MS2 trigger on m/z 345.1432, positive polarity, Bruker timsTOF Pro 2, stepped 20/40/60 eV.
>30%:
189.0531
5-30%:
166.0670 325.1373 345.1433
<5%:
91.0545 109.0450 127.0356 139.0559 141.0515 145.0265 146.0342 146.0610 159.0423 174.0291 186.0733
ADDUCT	[M+H]+
FORMULA	C16H19F3N2O3
SMILES	O(C)c1ccc(CNC(=O)NC2CC3CCC2O3)c(C(F)(F)F)c1
